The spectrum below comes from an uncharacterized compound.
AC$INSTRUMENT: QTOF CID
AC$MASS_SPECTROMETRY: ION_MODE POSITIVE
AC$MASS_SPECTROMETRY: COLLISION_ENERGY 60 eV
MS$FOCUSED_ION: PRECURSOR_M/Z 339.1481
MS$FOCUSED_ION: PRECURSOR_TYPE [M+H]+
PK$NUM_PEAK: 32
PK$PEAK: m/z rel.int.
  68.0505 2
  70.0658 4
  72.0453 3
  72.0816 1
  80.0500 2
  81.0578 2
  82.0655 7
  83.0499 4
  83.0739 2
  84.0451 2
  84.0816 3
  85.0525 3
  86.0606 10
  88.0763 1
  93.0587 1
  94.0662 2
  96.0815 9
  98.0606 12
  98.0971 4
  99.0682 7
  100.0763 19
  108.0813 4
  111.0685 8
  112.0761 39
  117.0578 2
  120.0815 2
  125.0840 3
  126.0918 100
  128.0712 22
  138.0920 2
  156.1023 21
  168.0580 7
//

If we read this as [M+H]+, the neutral should be 339.1481 - 1.0073 = 338.1408 Da.
Accurate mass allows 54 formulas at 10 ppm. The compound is C17H23ClN2O3 (+3.3 ppm, 7 rings plus double bonds).
With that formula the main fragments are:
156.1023 C8H14NO2+, loss of C9H10ClNO
128.0712 C6H10NO2+, loss of C11H14ClNO
126.0918 C7H12NO+, loss of C10H12ClNO2
112.0761 C6H10NO+, loss of C11H14ClNO2
100.0763 C5H10NO+, loss of C12H14ClNO2; methylene-morpholinium
Substructures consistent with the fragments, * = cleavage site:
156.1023 *CN1CCOC2COCCC21
Final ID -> Cc1cc(C)c(NC(=O)CN2CCOC3COCCC32)c(Cl)c1 | C17H23ClN2O3
